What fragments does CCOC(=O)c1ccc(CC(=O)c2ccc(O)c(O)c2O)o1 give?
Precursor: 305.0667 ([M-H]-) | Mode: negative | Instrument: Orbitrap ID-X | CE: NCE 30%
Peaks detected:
"mz","RelativeIntensity %","label"
"305.066","34","C15H13O7-"
"259.024","6","C13H7O6-"
"241.014","7","C13H5O5-"
"233.081","13","C13H13O4-"
"231.029","100","C12H7O5-"
"213.019","14","C12H5O4-"
"205.050","10","C11H9O4-"
"204.043","45","C11H8O4-"
"203.035","21","C11H7O4-"
"185.009","7",""
"163.040","10","C9H7O3-"
"159.045","6",""
"153.056","8","C8H9O3-"
"151.004","10","C7H3O4-"
"125.024","57","C6H5O3-"
"123.009","6","C6H3O3-"
